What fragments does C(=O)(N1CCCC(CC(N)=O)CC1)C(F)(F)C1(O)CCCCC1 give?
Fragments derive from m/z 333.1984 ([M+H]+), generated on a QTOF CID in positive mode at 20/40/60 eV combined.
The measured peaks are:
peak_mz <- c(91.0545, 95.0296, 95.0861, 96.0813, 109.0451, 111.0608, 119.0495, 121.0451, 123.0809, 131.0670, 139.0557, 140.1073, 275.1756, 278.1556, 295.1824, 298.1618, 315.1880, 333.1987)
h <- c(356, 41, 38, 132, 220, 76, 61, 126, 42, 41, 832, 223, 61, 107, 999, 62, 161, 371)
